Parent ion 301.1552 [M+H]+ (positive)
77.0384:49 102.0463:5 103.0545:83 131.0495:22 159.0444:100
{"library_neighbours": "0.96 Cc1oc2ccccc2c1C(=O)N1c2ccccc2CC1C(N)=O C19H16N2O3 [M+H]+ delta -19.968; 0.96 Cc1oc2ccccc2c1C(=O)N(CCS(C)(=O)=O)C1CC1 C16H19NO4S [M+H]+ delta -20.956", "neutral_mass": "300.1474", "candidate_formulas": "C10H20N8OS (-0.5 ppm), C11H26Cl2N4O (-1.5 ppm), C17H20N2O3 (+1.8 ppm), C9H24N4O5S (+3.9 ppm); 33 CHNOPSFCl formulas within 10 ppm", "formula": "C17H20N2O3", "diagnostic_ions": "77.0384 = phenyl", "groups": "amide; tertiary amine; benzene ring; morpholine; pyrrolidine; furan", "smiles": "Cc1oc2ccccc2c1C(=O)N1CC2OCCN(C)C2C1", "instrument": "Bruker timsTOF Pro 2", "collision_energy": "60 eV", "ccs": "167.4"}
